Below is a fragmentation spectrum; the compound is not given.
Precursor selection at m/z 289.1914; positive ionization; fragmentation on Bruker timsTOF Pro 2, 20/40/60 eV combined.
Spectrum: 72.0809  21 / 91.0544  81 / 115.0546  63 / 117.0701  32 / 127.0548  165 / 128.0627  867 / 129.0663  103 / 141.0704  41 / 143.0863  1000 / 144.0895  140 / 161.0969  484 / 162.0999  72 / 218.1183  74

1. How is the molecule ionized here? [M+H]+
2. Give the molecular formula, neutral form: C17H24N2O2
3. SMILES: CC(C)Cc1ccccc1C(=O)NCC(=O)NCC1CC1
